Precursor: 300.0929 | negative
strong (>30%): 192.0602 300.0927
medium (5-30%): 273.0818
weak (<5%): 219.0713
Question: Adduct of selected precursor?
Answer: [M-H]-
Question: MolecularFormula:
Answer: C14H15N5OS
Question: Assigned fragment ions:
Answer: 192.0602 C9H10N3S-
Question: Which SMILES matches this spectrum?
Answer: CCc1cc2c(NCc3ccc(=O)[nH]n3)nc(C)nc2s1
Question: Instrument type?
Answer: Bruker timsTOF Pro 2
Question: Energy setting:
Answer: 20 eV
Question: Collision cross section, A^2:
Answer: 174.6
